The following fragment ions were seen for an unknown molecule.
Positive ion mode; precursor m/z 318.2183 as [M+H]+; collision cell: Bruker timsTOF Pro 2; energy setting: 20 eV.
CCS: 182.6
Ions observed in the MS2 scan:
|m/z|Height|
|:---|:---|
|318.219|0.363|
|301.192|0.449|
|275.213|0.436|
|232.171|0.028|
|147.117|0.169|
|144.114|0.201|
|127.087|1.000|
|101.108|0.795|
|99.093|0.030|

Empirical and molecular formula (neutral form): C18H27N3O2. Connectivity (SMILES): CCCCc1ccc(CC(=O)N2CCCN(C(N)=O)CC2)cc1.
